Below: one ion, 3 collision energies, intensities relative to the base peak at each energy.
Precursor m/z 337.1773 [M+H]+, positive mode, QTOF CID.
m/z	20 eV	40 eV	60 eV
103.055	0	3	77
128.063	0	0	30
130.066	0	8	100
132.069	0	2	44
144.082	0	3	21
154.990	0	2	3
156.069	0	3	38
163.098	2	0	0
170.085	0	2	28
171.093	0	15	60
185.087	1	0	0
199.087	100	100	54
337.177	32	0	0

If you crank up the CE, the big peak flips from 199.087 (C12H11N2O+) to 130.066 (C9H8N+).
Formula	C18H20N6O
Smiles	Cc1cc(C)n(-c2ccc(C(=O)N3CCCC3c3nc[nH]n3)cc2)n1
